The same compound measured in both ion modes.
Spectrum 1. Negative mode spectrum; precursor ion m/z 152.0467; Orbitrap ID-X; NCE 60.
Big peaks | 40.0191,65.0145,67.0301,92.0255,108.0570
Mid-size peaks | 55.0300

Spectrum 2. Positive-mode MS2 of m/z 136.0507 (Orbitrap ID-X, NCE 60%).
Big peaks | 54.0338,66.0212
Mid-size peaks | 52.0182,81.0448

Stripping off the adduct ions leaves 153.0540 from 152.0467 as [M-H]-; 153.0540 from 136.0507 as [M+H-H2O]+.
{"formula": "C6H7N3O2", "fragments": "from the [M-H]- precursor, 108.0570 C5H6N3-; 92.0255 C4H2N3-", "smiles": "CNc1cnc(C(=O)O)cn1"}
